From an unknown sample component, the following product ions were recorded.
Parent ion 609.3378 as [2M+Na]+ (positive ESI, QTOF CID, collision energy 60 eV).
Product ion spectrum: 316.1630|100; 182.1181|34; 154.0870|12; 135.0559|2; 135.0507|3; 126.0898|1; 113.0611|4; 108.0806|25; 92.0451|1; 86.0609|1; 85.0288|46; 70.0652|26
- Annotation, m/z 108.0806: C7H10N+
- Motif-indicating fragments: 70.0652 = pyrrolinium (proline/pyrrolidine immonium)
- What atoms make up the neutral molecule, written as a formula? C15H23N3O3
- Enter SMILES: CCOC1CC1C(=O)N1CCCC1c1noc(C(C)C)n1
